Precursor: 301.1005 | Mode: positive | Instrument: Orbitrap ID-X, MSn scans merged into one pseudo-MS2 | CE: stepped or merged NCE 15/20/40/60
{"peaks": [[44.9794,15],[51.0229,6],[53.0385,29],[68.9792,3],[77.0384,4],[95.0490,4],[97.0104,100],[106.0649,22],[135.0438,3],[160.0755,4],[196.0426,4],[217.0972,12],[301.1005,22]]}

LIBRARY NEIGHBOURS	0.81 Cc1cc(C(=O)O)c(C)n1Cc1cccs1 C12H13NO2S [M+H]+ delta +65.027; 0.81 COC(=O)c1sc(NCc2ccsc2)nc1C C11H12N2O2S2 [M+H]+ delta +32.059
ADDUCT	[M+H]+
FORMULA	C16H16N2O2S
GROUPS	amide, lactam, benzene ring, thiophene
SMILES	O=C(NCc1cccs1)C1CC(=O)N(c2ccccc2)C1
